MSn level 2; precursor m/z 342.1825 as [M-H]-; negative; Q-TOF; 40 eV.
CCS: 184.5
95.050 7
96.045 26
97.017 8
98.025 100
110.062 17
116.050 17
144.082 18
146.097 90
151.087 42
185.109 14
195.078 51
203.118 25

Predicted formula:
C19H25N3O3
Assigned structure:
O=C(CC1CCCC(=O)N1)NCC(=O)N1CCCCc2ccccc21
